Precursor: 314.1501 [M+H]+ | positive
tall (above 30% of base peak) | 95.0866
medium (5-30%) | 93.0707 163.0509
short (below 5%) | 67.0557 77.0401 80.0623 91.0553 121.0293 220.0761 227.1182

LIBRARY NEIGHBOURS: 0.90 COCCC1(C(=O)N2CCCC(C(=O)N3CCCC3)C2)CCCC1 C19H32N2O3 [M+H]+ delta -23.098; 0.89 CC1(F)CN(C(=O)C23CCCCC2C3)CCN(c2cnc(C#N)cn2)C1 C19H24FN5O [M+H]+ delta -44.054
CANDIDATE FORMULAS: C17H19N3O3 (+0.6 ppm), C14H23ClF3NO (+2.5 ppm), C8H24N7O2PS (-6.9 ppm), C15H16FN7 (-7.3 ppm), C13H15N9O (+9.2 ppm); 36 CHNOPSFCl formulas within 10 ppm
FORMULA: C17H19N3O3
SMILES: c1cc2c(cc1-c1noc(CNC3CCCC4CC43)n1)OCO2
NAME: N-{[3-(1,3-dioxaindan-5-yl)-1,2,4-oxadiazol-5-yl]methyl}bicyclo[4.1.0]heptan-2-amine
INSTRUMENT: Bruker timsTOF Pro 2
COLLISION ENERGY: 40 eV
CCS: 244.4
